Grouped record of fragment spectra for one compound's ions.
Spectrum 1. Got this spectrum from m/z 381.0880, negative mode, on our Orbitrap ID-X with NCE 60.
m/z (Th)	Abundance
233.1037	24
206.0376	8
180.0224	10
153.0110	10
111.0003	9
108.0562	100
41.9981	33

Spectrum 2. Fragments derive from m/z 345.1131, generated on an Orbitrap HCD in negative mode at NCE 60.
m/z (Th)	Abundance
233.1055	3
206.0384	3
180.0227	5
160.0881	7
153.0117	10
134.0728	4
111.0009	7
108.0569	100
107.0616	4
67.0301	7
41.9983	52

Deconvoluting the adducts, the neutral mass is 346.1186 from 381.0880 as [M+Cl]-; 346.1204 from 345.1131 as [M-H]-.
MolecularFormula:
C17H19ClN4O2
Q: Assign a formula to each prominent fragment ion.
from the [M-H]- precursor, 160.0881 C9H10N3-, 153.0117 C8H6ClO-, 111.0009 C6H4Cl-, 108.0569 C5H6N3-, 41.9983 CNO-
SMILES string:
c1(NC2COCCC2NC(=O)c2ccc(Cl)cc2)ccnc(C)n1
What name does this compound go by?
4-chloro-N-[(3S,4S)-3-[(2-methylpyrimidin-4-yl)amino]oxan-4-yl]benzamide
